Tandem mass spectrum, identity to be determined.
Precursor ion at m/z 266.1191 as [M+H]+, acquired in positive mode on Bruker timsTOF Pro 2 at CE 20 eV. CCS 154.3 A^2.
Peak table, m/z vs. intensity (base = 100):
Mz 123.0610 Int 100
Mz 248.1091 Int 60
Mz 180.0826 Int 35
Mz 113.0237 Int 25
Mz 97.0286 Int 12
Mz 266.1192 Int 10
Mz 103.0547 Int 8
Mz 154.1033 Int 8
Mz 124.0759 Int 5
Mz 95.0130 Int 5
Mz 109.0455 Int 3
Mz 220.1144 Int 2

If [M+H]+ is correct, the neutral compound is 266.1191 - 1.0073 = 265.1118 Da.
The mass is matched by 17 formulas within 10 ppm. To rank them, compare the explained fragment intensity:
C14H16FNO3 +1.5 ppm, 100%
C7H13F2N7O2 +7.3 ppm, 67%
C8H17FN5O2P +5.4 ppm, 64%
C12H18F3NS +2.3 ppm, 52%
For C14H16FNO3, m/z 220.1144 corresponds to C13H15FNO+; C7H13F2N7O2 offers no such fragment.
Most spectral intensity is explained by C14H16FNO3; it sits at +1.5 ppm with RDBE 7.
Subformula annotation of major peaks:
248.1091 C14H15FNO2+, loss of water (H2O)
180.0826 C10H11FNO+, loss of C4H6O2
154.1033 C9H13FN+, loss of C5H4O3
124.0759 C7H10NO+, loss of C7H7FO2
123.0610 C8H8F+, loss of C6H9NO3
113.0237 C5H5O3+, loss of C9H12FN
103.0547 C8H7+, loss of C6H10FNO3
97.0286 C5H5O2+, loss of C9H12FNO
95.0130 C5H3O2+, loss of C9H14FNO
Substructures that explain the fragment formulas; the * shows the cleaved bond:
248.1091 *C(=O)C1(C(=O)N(C)CCc2ccc(F)cc2)CC1
180.0826 *C(=O)N(C)CCc1ccc(F)cc1
154.1033 *N(C)CCc1ccc(F)cc1
124.0759 *CCN(C)C(=O)C1(*)CC1
The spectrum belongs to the C14H16FNO3 compound CN(CCc1ccc(F)cc1)C(=O)C1(C(=O)O)CC1.
